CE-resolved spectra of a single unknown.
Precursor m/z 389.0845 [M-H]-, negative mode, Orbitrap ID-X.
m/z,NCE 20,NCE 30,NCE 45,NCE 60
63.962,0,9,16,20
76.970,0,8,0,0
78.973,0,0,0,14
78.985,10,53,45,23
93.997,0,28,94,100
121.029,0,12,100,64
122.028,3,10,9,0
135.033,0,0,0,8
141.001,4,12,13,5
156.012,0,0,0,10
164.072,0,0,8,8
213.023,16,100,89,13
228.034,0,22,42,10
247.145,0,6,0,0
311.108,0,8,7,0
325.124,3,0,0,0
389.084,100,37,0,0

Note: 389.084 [C15H21N2O6S2-] is the top peak at low CE, replaced by 93.997 [CH4NO2S-] once the energy is high.
- Assign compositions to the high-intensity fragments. 228.034 C9H10NO4S-; 213.023 C9H9O4S-; 156.012 C6H6NO2S-; 141.001 C6H5O2S-; 122.028 C3H8NO2S-; 121.029 C7H5O2-; 93.997 CH4NO2S-; 78.985 CH3O2S-
- Which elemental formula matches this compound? C15H22N2O6S2
- SMILES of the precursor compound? CCOC(=O)c1cccc(S(=O)(=O)N2CCCC(NS(C)(=O)=O)C2)c1
